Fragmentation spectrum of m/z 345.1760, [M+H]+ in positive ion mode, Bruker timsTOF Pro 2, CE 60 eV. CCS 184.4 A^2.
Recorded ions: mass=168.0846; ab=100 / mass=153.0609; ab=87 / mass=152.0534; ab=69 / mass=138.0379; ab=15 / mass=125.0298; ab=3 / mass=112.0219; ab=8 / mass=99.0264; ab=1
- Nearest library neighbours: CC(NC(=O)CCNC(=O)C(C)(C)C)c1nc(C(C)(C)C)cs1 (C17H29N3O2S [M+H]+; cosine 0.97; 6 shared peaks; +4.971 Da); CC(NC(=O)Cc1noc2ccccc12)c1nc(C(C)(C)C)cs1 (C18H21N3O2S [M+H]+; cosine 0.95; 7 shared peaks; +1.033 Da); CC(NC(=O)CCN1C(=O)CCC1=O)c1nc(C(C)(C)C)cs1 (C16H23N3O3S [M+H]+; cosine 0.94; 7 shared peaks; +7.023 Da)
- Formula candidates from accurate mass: C17H29ClN2OS (-0.5 ppm), C15H25FN4O2S (+1.4 ppm), C18H24N4OS (+4.8 ppm); 50 CHNOPSFCl formulas within 10 ppm
- MolecularFormula: C15H25FN4O2S
- Assign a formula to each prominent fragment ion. 168.0846 C9H14NS+, 112.0219 C5H6NS+
- Candidate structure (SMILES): CC(NC(=O)NC(C)c1nc(C(C)(C)C)cs1)C(=O)NCCF
- Annotated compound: 2-({[1-(4-tert-butyl-1,3-thiazol-2-yl)ethyl]carbamoyl}amino)-N-(2-fluoroethyl)propanamide
